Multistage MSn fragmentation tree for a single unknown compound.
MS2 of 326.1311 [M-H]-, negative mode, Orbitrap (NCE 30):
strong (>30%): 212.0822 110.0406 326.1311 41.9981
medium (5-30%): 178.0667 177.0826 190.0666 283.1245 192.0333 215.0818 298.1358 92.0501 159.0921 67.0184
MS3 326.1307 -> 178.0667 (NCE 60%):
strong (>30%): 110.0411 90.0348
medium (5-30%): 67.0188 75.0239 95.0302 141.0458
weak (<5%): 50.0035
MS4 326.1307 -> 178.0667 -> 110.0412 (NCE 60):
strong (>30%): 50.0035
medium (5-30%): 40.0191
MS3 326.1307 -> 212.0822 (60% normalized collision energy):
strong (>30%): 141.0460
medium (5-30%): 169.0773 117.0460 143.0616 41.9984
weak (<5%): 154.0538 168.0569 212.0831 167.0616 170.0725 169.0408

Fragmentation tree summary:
C18H17FN3O2- -(C6H7FO)-> C12H10N3O-
Suggest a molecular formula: C18H18FN3O2. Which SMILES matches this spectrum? C1(=O)C(NC(=O)Nc2cccc(F)c2)CCCN1c1ccccc1.
